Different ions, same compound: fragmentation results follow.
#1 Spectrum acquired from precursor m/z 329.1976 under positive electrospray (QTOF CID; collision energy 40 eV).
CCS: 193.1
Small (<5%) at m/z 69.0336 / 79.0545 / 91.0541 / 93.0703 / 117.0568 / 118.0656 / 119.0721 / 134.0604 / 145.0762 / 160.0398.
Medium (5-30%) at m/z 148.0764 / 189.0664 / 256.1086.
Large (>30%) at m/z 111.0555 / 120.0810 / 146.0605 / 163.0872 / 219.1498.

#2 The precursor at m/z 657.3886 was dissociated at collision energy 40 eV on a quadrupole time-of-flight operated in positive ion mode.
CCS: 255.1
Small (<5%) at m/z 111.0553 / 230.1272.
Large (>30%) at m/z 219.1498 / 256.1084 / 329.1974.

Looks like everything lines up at 328.1903 from 329.1976 as [M+H]+; 328.1907 from 657.3886 as [2M+H]+ neutral.
Question: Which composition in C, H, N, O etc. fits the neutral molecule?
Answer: C18H24N4O2
Question: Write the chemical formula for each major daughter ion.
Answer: from the [2M+H]+ precursor, 329.1974 C18H25N4O2+, 256.1084 C14H14N3O2+, 219.1498 C13H19N2O+, 111.0553 C5H7N2O+
Question: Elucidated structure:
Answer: CCC(C)NC(=O)c1ccc(NCc2nnc(C3CC3)o2)c(C)c1
Question: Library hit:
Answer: N-(butan-2-yl)-4-{[(5-cyclopropyl-1,3,4-oxadiazol-2-yl)methyl]amino}-3-methylbenzamide
